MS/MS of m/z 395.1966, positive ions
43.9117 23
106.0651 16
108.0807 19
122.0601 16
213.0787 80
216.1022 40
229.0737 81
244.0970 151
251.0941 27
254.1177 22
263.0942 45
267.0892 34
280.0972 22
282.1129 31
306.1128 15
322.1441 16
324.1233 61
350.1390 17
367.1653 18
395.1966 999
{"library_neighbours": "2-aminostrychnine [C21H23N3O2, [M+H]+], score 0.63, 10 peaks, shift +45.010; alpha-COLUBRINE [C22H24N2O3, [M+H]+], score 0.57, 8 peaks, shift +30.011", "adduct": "[M+H]+", "formula": "C23H26N2O4", "class": "Strychnos alkaloids", "smiles": "COc1cc2c(cc1OC)C13CCN4CC5=CCOC6CC(=O)N2C1C6C5CC43", "name": "Brucine", "reported_from": "Strychnos nux-vomica, Strychnos lucida, Strychnos wallichiana, among others", "instrument": "Orbitrap ID-X", "collision_energy": "NCE 20/60 merged"}
